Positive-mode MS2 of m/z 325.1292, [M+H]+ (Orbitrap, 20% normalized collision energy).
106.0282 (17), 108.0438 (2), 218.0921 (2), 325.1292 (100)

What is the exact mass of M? 324.1222
Which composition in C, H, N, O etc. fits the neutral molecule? C17H16N4O3
Determine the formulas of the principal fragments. 106.0282 C6H4NO+
rdbe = 12
Can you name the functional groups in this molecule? amide, pyridine, piperidine, furan
Top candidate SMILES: c1(-c2ccco2)nnc(C2CCN(C(=O)c3cccnc3)CC2)o1
